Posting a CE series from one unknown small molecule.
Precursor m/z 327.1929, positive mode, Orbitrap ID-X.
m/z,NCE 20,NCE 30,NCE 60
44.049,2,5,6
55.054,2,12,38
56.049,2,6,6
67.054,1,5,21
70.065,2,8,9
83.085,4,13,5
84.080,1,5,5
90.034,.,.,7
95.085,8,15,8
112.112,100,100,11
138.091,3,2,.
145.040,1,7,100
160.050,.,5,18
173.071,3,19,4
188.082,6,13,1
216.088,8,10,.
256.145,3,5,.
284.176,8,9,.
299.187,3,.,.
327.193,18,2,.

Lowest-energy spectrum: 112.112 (C7H14N+) on top. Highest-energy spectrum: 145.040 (C8H5N2O+) on top.
So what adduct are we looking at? [M+H]+
Interpreted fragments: 216.088 C10H10N5O+; 173.071 C10H9N2O+; 145.040 C8H5N2O+; 112.112 C7H14N+; 95.085 C7H11+; 83.085 C6H11+; 67.054 C5H7+; 55.054 C4H7+
What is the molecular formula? C17H22N6O
Structure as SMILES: CCn1nnnc1-c1cccc(NC(=O)N2CCC(C3CC3)C2)c1
